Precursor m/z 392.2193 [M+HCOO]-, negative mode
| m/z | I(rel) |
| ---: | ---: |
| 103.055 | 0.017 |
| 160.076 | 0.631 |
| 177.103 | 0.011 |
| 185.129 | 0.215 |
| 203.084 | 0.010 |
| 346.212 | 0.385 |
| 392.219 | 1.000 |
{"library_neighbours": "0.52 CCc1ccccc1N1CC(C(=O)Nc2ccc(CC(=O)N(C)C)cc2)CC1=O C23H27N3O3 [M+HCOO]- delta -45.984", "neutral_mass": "347.2209", "formula": "C19H29N3O3", "smiles": "CNC(=O)c1cccc(CCNC(=O)NCC2CC(C)OC(C)C2)c1", "instrument": "Bruker timsTOF Pro 2", "collision_energy": "20/40/60 eV combined", "ccs": "205.7"}
